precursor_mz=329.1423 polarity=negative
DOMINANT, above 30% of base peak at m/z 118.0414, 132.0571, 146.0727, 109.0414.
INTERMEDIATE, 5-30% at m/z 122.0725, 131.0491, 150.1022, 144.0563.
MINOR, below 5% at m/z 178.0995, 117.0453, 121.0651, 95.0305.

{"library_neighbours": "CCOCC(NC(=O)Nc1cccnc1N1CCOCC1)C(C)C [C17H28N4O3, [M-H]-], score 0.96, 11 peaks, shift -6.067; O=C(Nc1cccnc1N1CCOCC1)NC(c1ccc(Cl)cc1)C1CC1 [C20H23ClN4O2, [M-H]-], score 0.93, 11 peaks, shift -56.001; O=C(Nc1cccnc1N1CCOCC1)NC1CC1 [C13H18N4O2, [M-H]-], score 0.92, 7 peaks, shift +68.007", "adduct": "[M-H]-", "candidate_formulas": "C8H21F2N8O2P (+0.8 ppm), C17H19FN4O2 (+1.1 ppm), C12H22N6O3S (+6.6 ppm); 51 CHNOPSFCl formulas within 10 ppm", "formula": "C17H19FN4O2", "groups": "urea; benzene ring; pyridine; morpholine; aryl fluoride", "smiles": "O=C(NCc1cccc(F)c1)Nc1cccnc1N1CCOCC1", "name": "3-[(3-fluorophenyl)methyl]-1-[2-(morpholin-4-yl)pyridin-3-yl]urea", "instrument": "Bruker timsTOF Pro 2", "collision_energy": "40 eV", "ccs": "180.2"}
